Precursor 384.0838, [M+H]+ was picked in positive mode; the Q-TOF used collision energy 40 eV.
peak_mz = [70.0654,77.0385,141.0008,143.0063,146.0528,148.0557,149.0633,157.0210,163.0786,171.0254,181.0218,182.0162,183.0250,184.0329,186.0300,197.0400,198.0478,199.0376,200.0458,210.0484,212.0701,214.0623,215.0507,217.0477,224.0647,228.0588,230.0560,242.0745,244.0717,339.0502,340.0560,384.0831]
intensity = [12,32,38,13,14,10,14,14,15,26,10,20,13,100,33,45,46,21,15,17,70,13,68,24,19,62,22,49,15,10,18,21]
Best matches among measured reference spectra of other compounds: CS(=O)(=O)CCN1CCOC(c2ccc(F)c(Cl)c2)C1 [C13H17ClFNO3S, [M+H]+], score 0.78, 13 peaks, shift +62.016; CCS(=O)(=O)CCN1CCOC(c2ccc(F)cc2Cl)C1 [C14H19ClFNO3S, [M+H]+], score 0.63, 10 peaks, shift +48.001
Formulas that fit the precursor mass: C18H19ClFNO3S (+1.8 ppm), C24H11F2NO2 (+1.9 ppm), C13H20Cl2FN5OS (+4.1 ppm), C15H23ClFNO3S2 (-7.0 ppm), C16H19ClN3O4P (-9.5 ppm); 164 CHNOPSFCl formulas within 10 ppm
Which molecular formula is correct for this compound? C18H19ClFNO3S
Substructure-indicative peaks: 77.0385 = phenyl
Groups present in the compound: sulfone; tertiary amine; benzene ring; morpholine; aryl fluoride; aryl chloride
Proposed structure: O=S(=O)(CCN1CCOC(c2ccc(F)c(Cl)c2)C1)c1ccccc1
